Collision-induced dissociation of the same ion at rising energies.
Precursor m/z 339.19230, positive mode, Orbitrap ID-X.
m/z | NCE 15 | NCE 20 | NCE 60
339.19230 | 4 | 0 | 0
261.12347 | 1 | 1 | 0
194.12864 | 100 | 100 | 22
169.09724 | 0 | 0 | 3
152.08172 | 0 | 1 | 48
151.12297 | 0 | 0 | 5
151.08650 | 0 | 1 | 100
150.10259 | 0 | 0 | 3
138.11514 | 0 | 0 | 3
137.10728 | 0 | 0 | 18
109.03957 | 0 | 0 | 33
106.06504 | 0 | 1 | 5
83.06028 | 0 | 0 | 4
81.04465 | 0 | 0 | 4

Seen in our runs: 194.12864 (C10H16N3O+) tops the low-energy scan, 151.08650 (C8H11N2O+) tops the high-energy scan.
The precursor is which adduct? [M+H]+. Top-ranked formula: C18H22N6O. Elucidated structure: C(=O)(NCCn1cc(-c2ccccc2)nn1)c1cc(C(C)C)nn1C.
